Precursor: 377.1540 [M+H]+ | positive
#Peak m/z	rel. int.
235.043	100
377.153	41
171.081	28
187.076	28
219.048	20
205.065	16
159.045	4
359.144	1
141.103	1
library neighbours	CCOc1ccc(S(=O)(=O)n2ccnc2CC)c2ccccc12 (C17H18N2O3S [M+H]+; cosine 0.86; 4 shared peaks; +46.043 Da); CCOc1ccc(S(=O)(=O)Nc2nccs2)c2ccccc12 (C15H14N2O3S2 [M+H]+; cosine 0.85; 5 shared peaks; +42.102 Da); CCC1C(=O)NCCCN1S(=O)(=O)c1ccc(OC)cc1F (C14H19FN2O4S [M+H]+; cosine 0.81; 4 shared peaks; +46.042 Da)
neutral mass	376.1457
candidate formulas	C16H31ClF2OS2 (-1.5 ppm), C21H26Cl2N2 (-1.5 ppm), C19H24N2O4S (+2.8 ppm), C11H21ClN10O3 (-5.2 ppm), C14H24F4N2O3S (+6.2 ppm); 109 CHNOPSFCl formulas within 10 ppm
formula	C19H24N2O4S
fragments	235.043 C12H11O3S+; 219.048 C12H11O2S+; 171.081 C12H11O+
groups	lactam, sulfonamide, benzene ring
smiles	CCOc1ccc(S(=O)(=O)NC2CCN(C(C)C)C2=O)c2ccccc12
instrument	Bruker timsTOF Pro 2
collision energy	20 eV
ccs	191.5
